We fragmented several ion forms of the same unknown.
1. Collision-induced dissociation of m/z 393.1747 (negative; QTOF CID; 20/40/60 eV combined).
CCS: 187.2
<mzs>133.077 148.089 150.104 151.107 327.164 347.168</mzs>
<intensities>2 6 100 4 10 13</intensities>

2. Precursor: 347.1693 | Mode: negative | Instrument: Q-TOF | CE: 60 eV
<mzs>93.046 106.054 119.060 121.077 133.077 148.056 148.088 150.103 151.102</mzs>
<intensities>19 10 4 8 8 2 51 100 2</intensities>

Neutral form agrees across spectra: 348.1765 from 393.1747 as [M+HCOO]-; 348.1766 from 347.1693 as [M-H]-.
Q: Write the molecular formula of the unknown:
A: C18H22F2N4O
Q: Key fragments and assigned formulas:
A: from the [M-H]- precursor, 150.103 C8H12N3-, 148.088 C8H10N3-, 121.077 C7H9N2-, 106.054 C6H6N2-, 93.046 C5H5N2-
Q: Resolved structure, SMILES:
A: CC(CNC(=O)N1CCC(c2ccn[nH]2)CC1)c1ccc(F)cc1F
